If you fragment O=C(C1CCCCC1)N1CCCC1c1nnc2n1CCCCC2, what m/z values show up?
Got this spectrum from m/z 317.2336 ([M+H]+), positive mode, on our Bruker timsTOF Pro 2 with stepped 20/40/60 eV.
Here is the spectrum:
317.234, 100 C18H29N4O+ | 138.103, 68 C7H12N3+ | 70.066, 20 C4H8N+ | 207.161, 11 C11H19N4+ | 96.056, 8 C4H6N3+ | 83.086, 6 C6H11+ | 83.048, 3 C5H7O+ | 190.135, 3 C11H16N3+
